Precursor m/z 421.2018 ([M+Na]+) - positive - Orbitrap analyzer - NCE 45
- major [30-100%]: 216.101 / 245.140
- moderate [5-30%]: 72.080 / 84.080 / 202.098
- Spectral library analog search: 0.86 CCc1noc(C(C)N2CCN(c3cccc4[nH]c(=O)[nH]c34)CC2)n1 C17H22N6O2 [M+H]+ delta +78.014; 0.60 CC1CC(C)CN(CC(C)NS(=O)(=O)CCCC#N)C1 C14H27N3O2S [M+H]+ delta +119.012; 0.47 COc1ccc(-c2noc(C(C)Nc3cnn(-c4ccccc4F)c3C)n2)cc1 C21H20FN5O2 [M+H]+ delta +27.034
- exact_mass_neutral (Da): 398.2118
- Elemental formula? C22H27FN4O2
- Interpreted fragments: 84.080 C5H10N+; 72.080 C4H10N+
- What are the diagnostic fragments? 84.080 = tetrahydropyridinium (piperidine type)
- Functional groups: amide, tertiary amine, benzene ring, pyridine, piperidine, pyrrolidine, aryl fluoride
- Proposed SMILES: CN(C(=O)c1cc2cccnc2cc1F)C1CCN(CC(=O)N2CCCC2)CC1
- What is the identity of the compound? 7-fluoro-N-methyl-N-{1-[2-oxo-2-(pyrrolidin-1-yl)ethyl]piperidin-4-yl}quinoline-6-carboxamide
